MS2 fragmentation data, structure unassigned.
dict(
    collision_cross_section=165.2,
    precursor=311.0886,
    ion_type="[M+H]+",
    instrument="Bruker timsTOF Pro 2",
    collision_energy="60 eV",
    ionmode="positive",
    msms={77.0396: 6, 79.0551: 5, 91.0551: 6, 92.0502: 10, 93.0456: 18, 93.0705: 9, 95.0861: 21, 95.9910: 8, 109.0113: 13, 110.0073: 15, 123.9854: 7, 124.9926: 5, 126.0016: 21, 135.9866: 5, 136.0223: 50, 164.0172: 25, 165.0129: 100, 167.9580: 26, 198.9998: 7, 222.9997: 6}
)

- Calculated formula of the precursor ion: C14H19N2O2S2+
- Peak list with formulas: 222.9997 C9H7N2OS2+, 198.9998 C7H7N2OS2+, 167.9580 C6H2NOS2+, 165.0129 C7H5N2OS+, 109.0113 C6H5S+, 95.0861 C7H11+, 93.0705 C7H9+, 77.0396 C6H5+
- Fragment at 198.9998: C7H7N2OS2+
- MolecularFormula: C14H18N2O2S2
- How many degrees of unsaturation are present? 7
- Which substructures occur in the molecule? thioether; thiophene; pyrimidine
- Annotation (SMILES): c12ccsc1nc(SCC1CCC(C)(C)O1)n(C)c2=O
- Any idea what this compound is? 2-{[(5,5-dimethyloxolan-2-yl)methyl]sulfanyl}-3-methyl-3H,4H-thieno[2,3-d]pyrimidin-4-one
